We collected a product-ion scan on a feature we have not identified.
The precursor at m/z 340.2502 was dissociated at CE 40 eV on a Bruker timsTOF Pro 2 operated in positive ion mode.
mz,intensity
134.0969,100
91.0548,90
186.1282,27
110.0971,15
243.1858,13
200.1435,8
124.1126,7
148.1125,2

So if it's [M+H]+, the molecule itself is 340.2502 - 1.0073 = 339.2429 Da.
Within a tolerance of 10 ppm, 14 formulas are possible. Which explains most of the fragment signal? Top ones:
C20H29N5 +1.8 ppm, 100%
C19H34ClN3 -3.5 ppm, 81%
C19H33NO4 +5.8 ppm, 81%
Highest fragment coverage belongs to C20H29N5, which deviates by +1.8 ppm and has RDBE 9.
Here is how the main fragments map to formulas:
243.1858 C16H23N2+, loss of C4H7N3
200.1435 C14H18N+, loss of C6H12N4
186.1282 C13H16N+, loss of C7H14N4
134.0969 C9H12N+, loss of C11H18N4
124.1126 C8H14N+, loss of C12H16N4
110.0971 C7H12N+, loss of C13H18N4
91.0548 C7H7+, loss of C13H23N5; benzyl/tropylium
What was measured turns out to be Cc1nnc(CN2CC3(C)CN(Cc4ccccc4)CC3(C)C2)n1C, i.e. C20H29N5.
